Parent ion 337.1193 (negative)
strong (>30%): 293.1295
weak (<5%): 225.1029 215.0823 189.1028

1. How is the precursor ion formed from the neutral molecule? [M-H]-
2. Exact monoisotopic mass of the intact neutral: 338.1267
3. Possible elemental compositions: C19H18N2O4 (-0.2 ppm), C12H23F4O4P (-1.3 ppm), C12H24ClN4O3P (-2.6 ppm), C12H15F5N6 (-3.7 ppm); 36 CHNOPSFCl formulas within 5 ppm
4. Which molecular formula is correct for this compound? C19H18N2O4
5. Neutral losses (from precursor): CO2 (carbon dioxide) to 293.1295
6. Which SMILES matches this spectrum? Cc1ccc(NC(=O)c2ccccc2C(=O)O)cc1NC(=O)C1CC1
7. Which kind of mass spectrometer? Orbitrap ID-X
8. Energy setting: NCE 30%
